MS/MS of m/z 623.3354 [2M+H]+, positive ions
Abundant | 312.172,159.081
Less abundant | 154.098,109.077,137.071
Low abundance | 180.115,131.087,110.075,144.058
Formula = C18H21N3O2
Precursor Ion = C36H43N6O4+
Smiles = Cc1n[nH]c(C)c1CC(=O)NC(C)c1oc2ccccc2c1C
Instrument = Bruker timsTOF Pro 2
Collision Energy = 60 eV
Ccs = 242.7
